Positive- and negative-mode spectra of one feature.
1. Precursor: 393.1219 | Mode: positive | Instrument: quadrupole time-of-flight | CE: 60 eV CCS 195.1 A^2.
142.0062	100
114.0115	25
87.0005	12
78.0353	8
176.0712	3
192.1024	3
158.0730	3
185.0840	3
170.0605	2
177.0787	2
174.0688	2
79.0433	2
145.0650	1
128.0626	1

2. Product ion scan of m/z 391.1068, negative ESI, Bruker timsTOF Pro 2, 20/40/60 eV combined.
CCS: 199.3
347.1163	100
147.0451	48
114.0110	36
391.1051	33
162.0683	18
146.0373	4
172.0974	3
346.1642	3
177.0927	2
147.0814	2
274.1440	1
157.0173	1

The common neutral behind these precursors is 392.1146 from 393.1219 as [M+H]+; 392.1141 from 391.1068 as [M-H]-.
formula: C19H21ClN2O5
fragments: from the [M-H]- precursor, 347.1163 C18H20ClN2O3-, 147.0451 C9H7O2-, 114.0110 C5H5ClN-
smiles: COc1cc2c(cc1OC)C(CC(=O)O)N(C(=O)c1cc(Cl)cn1C)CC2
